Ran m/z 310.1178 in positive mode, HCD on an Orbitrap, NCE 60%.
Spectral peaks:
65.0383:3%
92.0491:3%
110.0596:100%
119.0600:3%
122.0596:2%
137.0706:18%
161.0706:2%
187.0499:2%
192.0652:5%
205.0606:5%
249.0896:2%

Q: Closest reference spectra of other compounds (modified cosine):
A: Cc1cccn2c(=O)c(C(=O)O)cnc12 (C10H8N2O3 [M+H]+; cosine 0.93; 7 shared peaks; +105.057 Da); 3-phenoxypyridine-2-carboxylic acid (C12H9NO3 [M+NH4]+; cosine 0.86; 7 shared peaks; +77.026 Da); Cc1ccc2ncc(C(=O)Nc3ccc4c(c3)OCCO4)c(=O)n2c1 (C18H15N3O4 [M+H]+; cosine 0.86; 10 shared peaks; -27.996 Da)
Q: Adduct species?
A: [M+H]+
Q: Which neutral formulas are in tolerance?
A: C9H16F5N3O3 (-2.1 ppm), C17H15N3O3 (-2.6 ppm), C11H20ClN3O5 (+4.4 ppm); 20 CHNOPSFCl formulas within 5 ppm
Q: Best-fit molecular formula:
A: C17H15N3O3
Q: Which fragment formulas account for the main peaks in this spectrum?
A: 119.0600 C7H7N2+, 110.0596 C6H8NO+
Q: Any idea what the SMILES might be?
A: COc1ccc(NC(=O)c2cnc3c(C)cccn3c2=O)cc1
